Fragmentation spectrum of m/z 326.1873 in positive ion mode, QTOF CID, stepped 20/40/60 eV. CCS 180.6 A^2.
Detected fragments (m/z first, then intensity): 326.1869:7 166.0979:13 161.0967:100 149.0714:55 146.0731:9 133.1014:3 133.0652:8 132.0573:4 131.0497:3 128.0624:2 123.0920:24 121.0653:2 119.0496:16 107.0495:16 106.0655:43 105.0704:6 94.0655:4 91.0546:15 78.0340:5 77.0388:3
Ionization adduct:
[M+H]+
Proposed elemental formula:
C19H23N3O2
Annotated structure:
CC1(C)CC(NC(=O)NCCc2ccccn2)c2ccccc2O1
